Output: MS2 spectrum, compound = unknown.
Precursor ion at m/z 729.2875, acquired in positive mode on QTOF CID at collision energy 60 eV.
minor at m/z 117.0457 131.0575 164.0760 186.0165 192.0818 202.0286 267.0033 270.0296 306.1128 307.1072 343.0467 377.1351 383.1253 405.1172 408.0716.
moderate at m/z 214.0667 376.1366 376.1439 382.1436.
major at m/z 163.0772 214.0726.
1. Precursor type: [2M+Na]+
2. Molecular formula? C18H19N5O3
3. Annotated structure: CN(C(=O)c1cnc2c(c1)nnn2C)C(C)(C)c1ccc2c(c1)OCO2
4. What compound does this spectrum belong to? N-[2-(1,3-dioxaindan-5-yl)propan-2-yl]-N,3-dimethyl-3H-[1,2,3]triazolo[4,5-b]pyridine-6-carboxamide
